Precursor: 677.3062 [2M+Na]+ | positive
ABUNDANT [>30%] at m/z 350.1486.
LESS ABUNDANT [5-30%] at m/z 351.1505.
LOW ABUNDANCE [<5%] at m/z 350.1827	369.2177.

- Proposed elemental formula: C18H21N3O3
- Fragment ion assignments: 350.1486 C18H21N3NaO3+
- Which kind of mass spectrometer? Bruker timsTOF Pro 2
- CE: 40 eV
- Collision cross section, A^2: 257.5
